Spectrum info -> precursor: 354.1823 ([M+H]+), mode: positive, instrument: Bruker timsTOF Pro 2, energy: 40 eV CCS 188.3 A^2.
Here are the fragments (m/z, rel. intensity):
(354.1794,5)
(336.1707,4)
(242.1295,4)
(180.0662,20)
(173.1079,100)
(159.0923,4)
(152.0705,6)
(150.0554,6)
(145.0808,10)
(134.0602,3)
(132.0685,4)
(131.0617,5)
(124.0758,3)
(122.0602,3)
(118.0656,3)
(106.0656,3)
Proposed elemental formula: C20H23N3O3
What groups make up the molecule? amide, aniline nitrogen, benzene ring
Resolved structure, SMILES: C1CC1N1CCN(C(=O)c2coc(C3CCOCC3)n2)c2ccccc21
Name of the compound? 1-cyclopropyl-4-[2-(oxan-4-yl)-1,3-oxazole-4-carbonyl]-1,2,3,4-tetrahydroquinoxaline
